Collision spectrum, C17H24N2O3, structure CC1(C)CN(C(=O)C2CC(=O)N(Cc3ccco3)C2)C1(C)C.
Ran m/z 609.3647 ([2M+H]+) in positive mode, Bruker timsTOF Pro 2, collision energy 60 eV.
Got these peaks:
- 81.034 / 100 C5H5O+
- 96.043 / 9
- 141.066 / 8
- 153.067 / 50 C7H9N2O2+
- 167.084 / 6
- 181.099 / 12
- 208.133 / 27
- 237.161 / 15 C13H21N2O2+
Collision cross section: 249.3
